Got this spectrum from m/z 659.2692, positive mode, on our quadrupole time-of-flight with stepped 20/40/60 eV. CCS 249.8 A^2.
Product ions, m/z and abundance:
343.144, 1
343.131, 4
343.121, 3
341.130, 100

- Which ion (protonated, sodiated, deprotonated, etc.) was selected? [2M+Na]+
- Monoisotopic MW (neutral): 318.1402
- Suggest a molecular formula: C17H22N2O2S
